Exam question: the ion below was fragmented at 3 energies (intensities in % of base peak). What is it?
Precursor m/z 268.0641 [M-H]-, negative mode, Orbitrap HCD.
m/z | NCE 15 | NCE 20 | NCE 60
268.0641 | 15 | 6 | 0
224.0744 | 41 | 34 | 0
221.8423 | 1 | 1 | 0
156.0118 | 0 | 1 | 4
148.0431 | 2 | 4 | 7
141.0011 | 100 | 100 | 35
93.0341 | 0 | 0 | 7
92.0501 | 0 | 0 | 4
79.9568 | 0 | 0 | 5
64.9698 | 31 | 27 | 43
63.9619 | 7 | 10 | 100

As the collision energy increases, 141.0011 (C6H5O2S-) gives way to 63.9619 (O2S-) as the dominant ion.
{"formula": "C12H15NO4S", "smiles": "C1CCN(S(=O)(=O)c2ccccc2C(=O)O)CC1"}
